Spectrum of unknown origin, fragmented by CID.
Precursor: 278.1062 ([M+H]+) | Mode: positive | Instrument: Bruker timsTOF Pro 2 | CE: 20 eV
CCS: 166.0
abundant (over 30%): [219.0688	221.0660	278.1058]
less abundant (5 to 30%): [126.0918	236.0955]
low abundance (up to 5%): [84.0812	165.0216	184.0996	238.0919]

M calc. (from [M+H]+): 278.1062 - 1.0073 = 277.0989 Da
formula_candidates=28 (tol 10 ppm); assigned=C14H16ClN3O; error=+2.6 ppm; rdbe=8
With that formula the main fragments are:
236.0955 C12H15ClN3+, loss of ketene (C2H2O)
219.0688 C12H12ClN2+, loss of C2H5NO
126.0918 C7H12NO+, loss of C7H5ClN2
84.0812 C5H10N+, loss of C9H7ClN2O; tetrahydropyridinium (piperidine type)
Spectrum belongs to N-[1-(3-chloro-4-cyanophenyl)piperidin-3-yl]acetamide (C14H16ClN3O); structure given as CC(=O)NC1CCCN(c2ccc(C#N)c(Cl)c2)C1.
